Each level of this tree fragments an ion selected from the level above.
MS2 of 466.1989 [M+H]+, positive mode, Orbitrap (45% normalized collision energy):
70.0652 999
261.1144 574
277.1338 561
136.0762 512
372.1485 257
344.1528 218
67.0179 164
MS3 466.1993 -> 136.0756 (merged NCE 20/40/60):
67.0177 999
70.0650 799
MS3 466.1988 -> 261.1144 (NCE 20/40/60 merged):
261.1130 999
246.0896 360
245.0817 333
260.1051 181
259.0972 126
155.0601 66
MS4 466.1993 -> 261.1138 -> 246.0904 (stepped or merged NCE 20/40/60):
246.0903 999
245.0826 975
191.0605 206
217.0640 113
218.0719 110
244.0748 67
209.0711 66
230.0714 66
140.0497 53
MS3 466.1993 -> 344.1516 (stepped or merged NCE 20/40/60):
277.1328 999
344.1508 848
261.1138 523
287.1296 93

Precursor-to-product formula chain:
C26H24N7O2+ -(C18H14N6O)-> C8H10NO+
C26H24N7O2+ -(C10H11N3O2)-> C16H13N4+ -(CH3)-> C15H10N4+
C26H24N7O2+ -(C6H6N2O)-> C20H18N5O+
formula	C26H23N7O2
smiles	n1ccccc1NC(=O)c1ccc(-c2nc(C3CCCN3C(=O)C#CC)n3ccnc(N)c23)cc1
name	Acalabrutinib
